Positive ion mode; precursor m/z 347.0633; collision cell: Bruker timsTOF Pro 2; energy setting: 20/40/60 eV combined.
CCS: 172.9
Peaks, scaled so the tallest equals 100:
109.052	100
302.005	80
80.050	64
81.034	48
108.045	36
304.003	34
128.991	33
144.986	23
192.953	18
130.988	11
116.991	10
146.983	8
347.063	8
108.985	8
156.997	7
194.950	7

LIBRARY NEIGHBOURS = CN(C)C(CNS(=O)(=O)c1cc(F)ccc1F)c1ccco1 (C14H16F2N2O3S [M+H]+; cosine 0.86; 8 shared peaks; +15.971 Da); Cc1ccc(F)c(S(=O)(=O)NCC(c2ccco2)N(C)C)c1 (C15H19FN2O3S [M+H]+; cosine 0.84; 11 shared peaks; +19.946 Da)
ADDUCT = [M+H]+
FORMULA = C14H16ClFN2O3S
FRAGMENTS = 302.005 C12H10ClFNO3S+, 192.953 C6H3ClFO2S+, 128.991 C6H3ClF+, 108.045 C6H6NO+, 81.034 C5H5O+, 80.050 C5H6N+
NEUTRAL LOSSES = C2H7N (dimethylamine or ethylamine) to 302.005
RDBE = 7
SMILES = CN(C)C(CNS(=O)(=O)c1ccc(Cl)cc1F)c1ccco1
